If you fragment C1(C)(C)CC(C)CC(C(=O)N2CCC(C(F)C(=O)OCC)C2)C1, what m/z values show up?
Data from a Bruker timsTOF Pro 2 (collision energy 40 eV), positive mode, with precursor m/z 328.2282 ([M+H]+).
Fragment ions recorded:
69.0710/11
83.0865/29
102.0721/2
110.0608/3
125.1335/17
130.0673/11
148.0778/40
176.1092/100
300.1984/17
328.2296/2
